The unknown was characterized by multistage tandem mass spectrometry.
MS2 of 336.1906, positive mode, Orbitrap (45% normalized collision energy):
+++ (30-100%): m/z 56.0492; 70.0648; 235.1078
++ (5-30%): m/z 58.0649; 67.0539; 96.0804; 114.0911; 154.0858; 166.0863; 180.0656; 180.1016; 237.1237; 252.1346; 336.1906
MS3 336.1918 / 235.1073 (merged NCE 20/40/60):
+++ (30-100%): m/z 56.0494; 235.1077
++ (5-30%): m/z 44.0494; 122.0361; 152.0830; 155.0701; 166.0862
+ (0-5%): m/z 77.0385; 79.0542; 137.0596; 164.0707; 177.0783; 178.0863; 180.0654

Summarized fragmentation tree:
C17H26N3O4+, minus C5H11NO gives C12H15N2O3+
adduct: [M+H]+
formula: C17H25N3O4
name: 1-(3,5-Dimethoxyphenyl)-3-[1-(oxan-4-yl)azetidin-3-yl]urea
smiles: COc1cc(NC(=O)NC2CN(C3CCOCC3)C2)cc(OC)c1
